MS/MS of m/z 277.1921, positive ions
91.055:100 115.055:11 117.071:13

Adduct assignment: [M+H]+
Neutral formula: C16H24N2O2
Canonical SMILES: c1cccc(CC(COC)N(C)CC(=O)NC2CC2)c1
Which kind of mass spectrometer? Bruker timsTOF Pro 2
Energy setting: 60 eV
CCS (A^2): 165.3
